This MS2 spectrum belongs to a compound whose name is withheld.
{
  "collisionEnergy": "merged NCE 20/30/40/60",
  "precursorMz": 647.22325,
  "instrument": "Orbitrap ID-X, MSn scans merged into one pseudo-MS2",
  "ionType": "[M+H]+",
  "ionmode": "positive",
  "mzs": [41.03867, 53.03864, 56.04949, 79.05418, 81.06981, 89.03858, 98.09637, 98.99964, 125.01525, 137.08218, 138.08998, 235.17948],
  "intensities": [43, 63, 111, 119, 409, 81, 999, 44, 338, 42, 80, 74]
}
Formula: C30H39ClN6O4S2
Smiles: CNc1nccc(CN(C2CCC(N)CC2)S(=O)(=O)c2ccc(S(=O)(=O)N(Cc3ccc(Cl)cc3)C3CCCC3)cc2)n1
Name: Deltasonamide 2
